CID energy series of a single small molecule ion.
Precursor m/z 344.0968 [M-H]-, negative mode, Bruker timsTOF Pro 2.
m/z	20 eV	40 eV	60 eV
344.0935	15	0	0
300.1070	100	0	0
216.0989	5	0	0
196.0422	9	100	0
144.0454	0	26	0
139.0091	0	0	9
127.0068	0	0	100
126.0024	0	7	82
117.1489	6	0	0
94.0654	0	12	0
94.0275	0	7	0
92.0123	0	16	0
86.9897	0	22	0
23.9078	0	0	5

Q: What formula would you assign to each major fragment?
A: 300.1070 C17H18NO2S-, 196.0422 C9H10NO2S-, 126.0024 C5H4NOS-, 94.0654 C6H8N-
Q: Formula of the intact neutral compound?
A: C18H19NO4S
Q: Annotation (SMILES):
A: c1ccccc1C1CCC1(CO)CNC(=O)c1cc(C(=O)O)cs1
